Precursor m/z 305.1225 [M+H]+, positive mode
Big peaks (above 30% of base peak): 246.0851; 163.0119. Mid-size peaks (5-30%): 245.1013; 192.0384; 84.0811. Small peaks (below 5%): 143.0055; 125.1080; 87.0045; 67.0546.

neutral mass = 304.1147
candidate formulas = C12H15F3N4O2 (+1.7 ppm), C10H20N6OS2 (+4.0 ppm), C12H24ClF2O2P (-6.0 ppm); 42 CHNOPSFCl formulas within 10 ppm
formula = C12H15F3N4O2
precursor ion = C12H16F3N4O2+
fragments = 246.0851 C10H11F3N3O+; 245.1013 C10H12F3N4+; 192.0384 C6H5F3N3O+; 163.0119 C5H2F3N2O+; 143.0055 C5HF2N2O+; 84.0811 C5H10N+
smiles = CC(=O)NCC1CCCN1C(=O)c1cc(C(F)(F)F)n[nH]1
instrument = Bruker timsTOF Pro 2
collision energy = 40 eV
ccs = 163.8
